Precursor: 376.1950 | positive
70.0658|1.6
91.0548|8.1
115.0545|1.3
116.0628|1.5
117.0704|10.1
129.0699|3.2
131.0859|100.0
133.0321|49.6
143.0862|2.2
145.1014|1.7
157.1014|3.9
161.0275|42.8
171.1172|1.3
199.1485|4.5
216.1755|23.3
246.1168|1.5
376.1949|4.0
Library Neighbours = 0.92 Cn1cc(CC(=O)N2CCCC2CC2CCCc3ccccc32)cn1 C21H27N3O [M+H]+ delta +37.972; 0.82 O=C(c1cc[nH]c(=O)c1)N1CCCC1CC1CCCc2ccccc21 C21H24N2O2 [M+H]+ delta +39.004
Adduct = [M+H]+
Neutral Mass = 375.1868
Formula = C21H29NO3S
Fragments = 216.1755 C15H22N+, 161.0275 C6H9O3S+, 133.0321 C5H9O2S+, 131.0859 C10H11+, 117.0704 C9H9+
Diagnostic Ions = 91.0548 = benzyl/tropylium
Groups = amide; sulfone; benzene ring; pyrrolidine
Smiles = O=C(C1CCS(=O)(=O)CC1)N1CCCC1CC1CCCc2ccccc21
Instrument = Bruker timsTOF Pro 2
Collision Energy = 40 eV
Ccs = 184.1
